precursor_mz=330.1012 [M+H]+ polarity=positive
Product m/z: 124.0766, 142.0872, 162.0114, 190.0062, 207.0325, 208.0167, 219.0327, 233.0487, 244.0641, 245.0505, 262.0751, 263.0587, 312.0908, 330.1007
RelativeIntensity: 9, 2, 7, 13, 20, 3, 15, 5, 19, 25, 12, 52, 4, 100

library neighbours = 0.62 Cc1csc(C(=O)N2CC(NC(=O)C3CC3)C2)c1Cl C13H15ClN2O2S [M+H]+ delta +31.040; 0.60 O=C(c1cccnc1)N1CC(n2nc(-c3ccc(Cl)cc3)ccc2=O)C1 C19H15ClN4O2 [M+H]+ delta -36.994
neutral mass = 329.0931
candidate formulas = C17H16ClN3O2 (+2.5 ppm), C11H18ClF2N3O4 (-4.5 ppm), C11H16F4N3O2P (+7.0 ppm), C11H21Cl2N3O4 (+9.2 ppm), C15H15ClF3N3 (+9.9 ppm); 62 CHNOPSFCl formulas within 10 ppm
formula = C17H16ClN3O2
precursor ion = C17H17ClN3O2+
fragments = 245.0505 C13H10ClN2O+, 244.0641 C13H11ClN3+, 219.0327 C11H8ClN2O+, 207.0325 C10H8ClN2O+, 190.0062 C10H5ClNO+
smiles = Clc1ccc2ccc(C(=O)N3CC(NC(=O)C4CC4)C3)nc2c1
instrument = Bruker timsTOF Pro 2
collision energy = 20 eV
ccs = 174.9
